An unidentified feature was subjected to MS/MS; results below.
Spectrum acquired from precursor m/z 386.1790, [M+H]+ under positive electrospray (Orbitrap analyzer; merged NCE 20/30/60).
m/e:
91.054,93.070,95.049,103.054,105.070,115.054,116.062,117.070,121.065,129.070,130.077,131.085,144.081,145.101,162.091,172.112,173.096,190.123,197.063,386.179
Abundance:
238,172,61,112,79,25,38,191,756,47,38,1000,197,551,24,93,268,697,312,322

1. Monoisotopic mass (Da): 385.1712
2. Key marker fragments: 91.054 = benzyl/tropylium
3. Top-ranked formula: C22H27NO3S
4. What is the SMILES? CCS(=O)(=O)c1ccc(C(C)NC(=O)C2(c3cccc(C)c3)CCC2)cc1
